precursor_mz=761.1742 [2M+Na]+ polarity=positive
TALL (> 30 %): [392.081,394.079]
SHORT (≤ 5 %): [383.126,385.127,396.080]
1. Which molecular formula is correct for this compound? C16H20ClN3O3S
2. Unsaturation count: 8
3. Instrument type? Bruker timsTOF Pro 2
4. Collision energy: stepped 20/40/60 eV
5. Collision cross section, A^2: 253.2
